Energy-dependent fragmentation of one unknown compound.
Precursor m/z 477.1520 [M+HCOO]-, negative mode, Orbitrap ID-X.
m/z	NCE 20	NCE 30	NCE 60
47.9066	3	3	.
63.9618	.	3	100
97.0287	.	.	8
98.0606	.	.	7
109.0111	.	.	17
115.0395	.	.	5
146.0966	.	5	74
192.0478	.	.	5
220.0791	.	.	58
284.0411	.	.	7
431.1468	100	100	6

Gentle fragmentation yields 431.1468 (C22H27N2O3S2-) as the main ion, while stronger fragmentation makes 63.9618 (O2S-) the main ion.
FRAGMENTS: 431.1468 C22H27N2O3S2-; 220.0791 C12H14NOS-; 146.0966 C10H12N-; 109.0111 C6H5S-; 63.9618 O2S-
FORMULA: C22H28N2O3S2
SMILES: CCc1ccc(C(C)NS(=O)(=O)c2cc3c(s2)CCN(C(=O)C2CCC2)C3)cc1
NAME: 5-CYCLOBUTANECARBONYL-N-[1-(4-ETHYLPHENYL)ETHYL]-4H,5H,6H,7H-THIENO[3,2-C]PYRIDINE-2-SULFONAMIDE
